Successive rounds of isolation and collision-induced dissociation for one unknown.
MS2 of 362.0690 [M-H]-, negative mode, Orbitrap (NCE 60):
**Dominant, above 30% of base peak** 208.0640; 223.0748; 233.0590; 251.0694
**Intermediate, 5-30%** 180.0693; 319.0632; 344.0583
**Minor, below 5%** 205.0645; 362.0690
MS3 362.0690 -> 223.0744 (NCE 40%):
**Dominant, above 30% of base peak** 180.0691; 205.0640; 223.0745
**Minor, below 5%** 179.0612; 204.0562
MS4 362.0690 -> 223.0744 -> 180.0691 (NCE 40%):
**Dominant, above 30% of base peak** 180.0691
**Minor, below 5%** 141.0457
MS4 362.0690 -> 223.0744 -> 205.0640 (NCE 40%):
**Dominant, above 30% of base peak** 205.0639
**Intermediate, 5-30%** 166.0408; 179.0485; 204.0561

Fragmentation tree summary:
C20H13ClN3O2- -(C7H4ClO)-> C13H9N3O- -(CHNO)-> C12H8N2-
C20H13ClN3O2- -(C7H4ClO)-> C13H9N3O- -(H2O)-> C13H7N3-
{"formula": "C20H14ClN3O2", "class": "Organoheterocyclic compounds > Benzimidazoles > Phenylbenzimidazoles", "smiles": "NC(=O)c1ccc2nc(-c3ccc(Oc4ccc(Cl)cc4)cc3)[nH]c2c1"}
